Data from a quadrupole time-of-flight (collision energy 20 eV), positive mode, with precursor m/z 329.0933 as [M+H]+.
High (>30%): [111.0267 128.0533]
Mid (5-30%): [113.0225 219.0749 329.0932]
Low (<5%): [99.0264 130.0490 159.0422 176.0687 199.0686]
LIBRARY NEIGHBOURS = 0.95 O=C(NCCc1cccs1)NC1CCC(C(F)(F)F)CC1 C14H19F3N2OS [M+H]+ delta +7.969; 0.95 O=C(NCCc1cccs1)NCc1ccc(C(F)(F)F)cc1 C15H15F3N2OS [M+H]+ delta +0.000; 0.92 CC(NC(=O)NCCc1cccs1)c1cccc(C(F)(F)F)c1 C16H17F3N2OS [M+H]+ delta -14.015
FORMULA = C15H15F3N2OS
FRAGMENTS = 219.0749 C9H10F3N2O+; 199.0686 C9H9F2N2O+; 159.0422 C8H6F3+; 128.0533 C6H10NS+; 111.0267 C6H7S+
SMILES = O=C(NCCc1cccs1)NCc1cccc(C(F)(F)F)c1
NAME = 3-[2-(thiophen-2-yl)ethyl]-1-{[3-(trifluoromethyl)phenyl]methyl}urea
